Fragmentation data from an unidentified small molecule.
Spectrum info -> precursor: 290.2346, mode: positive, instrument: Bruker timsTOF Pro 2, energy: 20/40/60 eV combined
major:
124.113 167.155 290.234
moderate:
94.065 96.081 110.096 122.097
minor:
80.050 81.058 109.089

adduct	[M+H]+
neutral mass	289.2266
precursor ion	C16H28N5+
fragments	167.155 C10H19N2+; 124.113 C8H14N+; 122.097 C8H12N+
formula	C16H27N5
rdbe	6
groups	tertiary amine, piperidine, pyrrolidine
smiles	Cc1nnc(CN2CCC3(CCCN(C)C3)C2)n1C1CC1
